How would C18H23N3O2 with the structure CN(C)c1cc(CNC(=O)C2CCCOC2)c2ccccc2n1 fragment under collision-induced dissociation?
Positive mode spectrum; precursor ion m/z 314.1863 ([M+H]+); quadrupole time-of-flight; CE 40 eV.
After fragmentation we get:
156.0812	29 "C11H10N+"
170.0845	22 "C11H10N2+"
173.1078	29 "C11H13N2+"
185.1079	100 "C12H13N2+"
200.1189	18 "C12H14N3+"
201.1265	78
202.1338	50 "C12H16N3+"
314.1870	96 "C18H24N3O2+"
